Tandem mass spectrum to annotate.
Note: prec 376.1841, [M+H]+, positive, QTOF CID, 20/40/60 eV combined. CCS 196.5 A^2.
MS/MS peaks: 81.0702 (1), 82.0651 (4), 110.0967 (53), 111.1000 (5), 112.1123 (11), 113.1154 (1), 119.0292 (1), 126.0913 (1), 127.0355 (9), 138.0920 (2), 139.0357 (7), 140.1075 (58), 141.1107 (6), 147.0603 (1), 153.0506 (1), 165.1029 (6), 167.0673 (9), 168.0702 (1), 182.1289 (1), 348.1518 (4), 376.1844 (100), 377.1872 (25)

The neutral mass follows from [M+H]+ as 376.1841 - 1.0073 = 375.1768 Da.
Taking C20H23F2N3O2 from the 71 candidates at 10 ppm (+2.6 ppm error, RDBE 10).
Key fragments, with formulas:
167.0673 C10H9F2+, loss of C10H15N3O2
140.1075 C8H14NO+, loss of C12H10F2N2O
127.0355 C7H5F2+, loss of C13H19N3O2
112.1123 C7H14N+, loss of C13H10F2N2O2
110.0967 C7H12N+, loss of C13H12F2N2O2
Each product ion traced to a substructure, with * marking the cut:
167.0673 *C1(c2ccc(F)cc2F)CCC1
140.1075 *C1CN2CCCCC2CO1
112.1123 *CC1CCCCN1C*
110.0967 *CC1CCCCN1C*
The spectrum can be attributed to 5-[1-(2,4-difluorophenyl)cyclobutyl]-3-[(3R)-octahydropyrido[2,1-c][1,4]oxazin-3-yl]-1,2,4-oxadiazole, C20H23F2N3O2, Fc1ccc(C2(c3nc(C4CN5CCCCC5CO4)no3)CCC2)c(F)c1.
